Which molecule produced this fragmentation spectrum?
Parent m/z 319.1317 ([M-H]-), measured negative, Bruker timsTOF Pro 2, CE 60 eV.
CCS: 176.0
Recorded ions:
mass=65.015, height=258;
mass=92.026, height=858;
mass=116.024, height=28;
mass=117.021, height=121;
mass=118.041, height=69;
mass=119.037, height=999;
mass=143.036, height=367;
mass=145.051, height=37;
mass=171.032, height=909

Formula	C17H16N6O
Smiles	c1(NC2CC(=O)N(C3CC3)C2c2cccnc2)cnc(C#N)cn1
